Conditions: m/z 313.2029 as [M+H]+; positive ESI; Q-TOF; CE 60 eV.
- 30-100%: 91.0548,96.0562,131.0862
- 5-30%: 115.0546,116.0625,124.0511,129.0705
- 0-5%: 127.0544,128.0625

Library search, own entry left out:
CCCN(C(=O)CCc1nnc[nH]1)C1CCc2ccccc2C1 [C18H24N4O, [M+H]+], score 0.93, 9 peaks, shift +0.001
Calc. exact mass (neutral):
312.1950
Possible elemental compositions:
C18H24N4O (+2.0 ppm), C16H29N2O2P (-3.3 ppm), C10H28N6O3S (+4.0 ppm), C13H30FN2O3P (-7.0 ppm), C15H28N4OS (-8.8 ppm); 20 CHNOPSFCl formulas within 10 ppm
Anyone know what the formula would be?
C18H24N4O
What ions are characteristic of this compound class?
91.0548 = benzyl/tropylium
Output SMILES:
CC(C)c1ccc2c(c1)C(NC(=O)CCc1nnc[nH]1)CCC2
Best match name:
N-[(1R)-7-(propan-2-yl)-1,2,3,4-tetrahydronaphthalen-1-yl]-3-(4H-1,2,4-triazol-3-yl)propanamide
